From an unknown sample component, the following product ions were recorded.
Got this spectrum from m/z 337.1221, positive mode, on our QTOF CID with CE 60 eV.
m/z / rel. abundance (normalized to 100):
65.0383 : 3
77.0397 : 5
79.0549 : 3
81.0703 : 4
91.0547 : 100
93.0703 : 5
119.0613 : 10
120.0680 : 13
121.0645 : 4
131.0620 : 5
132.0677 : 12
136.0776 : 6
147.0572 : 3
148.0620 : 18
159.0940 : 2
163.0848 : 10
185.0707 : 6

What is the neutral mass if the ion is [M+H]+? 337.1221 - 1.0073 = 336.1148 Da.
Accurate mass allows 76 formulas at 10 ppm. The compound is C16H20N2O4S (+1.3 ppm, 8 rings plus double bonds).
Fragment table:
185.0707 C11H9N2O+, loss of C5H12O3S
163.0848 C9H11N2O+, loss of C7H10O3S
131.0620 C8H7N2+, loss of C8H14O4S
120.0680 C7H8N2+, loss of C9H13O4S
119.0613 C7H7N2+, loss of C9H14O4S
91.0547 C7H7+, loss of C9H14N2O4S; benzyl/tropylium
77.0397 C6H5+, loss of C10H16N2O4S; phenyl
Q: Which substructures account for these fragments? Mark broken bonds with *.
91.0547 *Cc1ccccc1*
77.0397 *c1ccccc1*
Structure: COc1ccccc1Cc1noc(CC2CCCS(=O)(=O)C2)n1 (C16H20N2O4S).
